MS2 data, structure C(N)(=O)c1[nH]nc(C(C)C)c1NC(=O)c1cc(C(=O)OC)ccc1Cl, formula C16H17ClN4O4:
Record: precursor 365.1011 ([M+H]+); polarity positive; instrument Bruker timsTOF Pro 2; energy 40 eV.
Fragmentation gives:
#1 136.0151=2
#2 153.9823=2
#3 169.0059=6 (C8H6ClO2+)
#4 178.0620=100 (C8H8N3O2+)
#5 197.0011=48 (C9H6ClO3+)
#6 237.0537=2 (C10H10ClN4O+)
#7 238.0259=3
#8 252.0772=3 (C14H10N3O2+)
#9 274.0019=2 (C12H5ClN3O3+)
#10 280.0724=58 (C15H10N3O3+)
#11 288.0538=3 (C14H11ClN3O2+)
#12 304.0860=2 (C15H15ClN3O2+)
#13 316.0494=9 (C15H11ClN3O3+)
#14 330.0644=6 (C16H13ClN3O3+)
#15 347.0907=3 (C16H16ClN4O3+)
#16 348.0758=24 (C16H15ClN3O4+)
